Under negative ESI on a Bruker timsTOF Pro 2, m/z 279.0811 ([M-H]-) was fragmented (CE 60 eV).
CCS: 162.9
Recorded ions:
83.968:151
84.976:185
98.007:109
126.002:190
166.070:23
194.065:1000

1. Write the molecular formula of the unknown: C13H16N2O3S
2. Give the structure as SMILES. Cc1nscc1C(=O)N1CC2CCCC2C1C(=O)O
